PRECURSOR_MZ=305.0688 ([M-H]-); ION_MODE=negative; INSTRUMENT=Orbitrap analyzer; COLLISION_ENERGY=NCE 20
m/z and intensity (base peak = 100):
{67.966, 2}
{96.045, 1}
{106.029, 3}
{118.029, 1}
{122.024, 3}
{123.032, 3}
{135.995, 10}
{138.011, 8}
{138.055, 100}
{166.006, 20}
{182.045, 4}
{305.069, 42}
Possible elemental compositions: C12H15FO8 (+3.2 ppm), C15H15ClN2O3 (-3.4 ppm), C8H14F4N4O2S (-4.2 ppm); 33 CHNOPSFCl formulas within 5 ppm. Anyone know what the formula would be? C15H15ClN2O3. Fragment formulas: 166.006 C8H5ClNO-, 138.055 C7H8NO2-, 138.011 C7H5ClN-. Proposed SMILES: COc1cn(C)c(C(=O)NCc2ccc(Cl)cc2)cc1=O.
